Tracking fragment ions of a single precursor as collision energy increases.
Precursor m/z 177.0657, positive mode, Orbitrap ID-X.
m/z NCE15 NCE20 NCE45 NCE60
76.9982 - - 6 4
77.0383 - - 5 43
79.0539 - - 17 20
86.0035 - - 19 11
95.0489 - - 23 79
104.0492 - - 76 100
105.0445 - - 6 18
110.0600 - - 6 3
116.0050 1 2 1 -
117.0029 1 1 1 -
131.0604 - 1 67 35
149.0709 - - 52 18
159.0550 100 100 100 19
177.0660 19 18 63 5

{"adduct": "[M+H]+", "formula": "C9H8N2O2", "smiles": "Cc1ccn2cnc(C(=O)O)c2c1", "name": "7-methylimidazo[1,5-a]pyridine-1-carboxylic acid"}
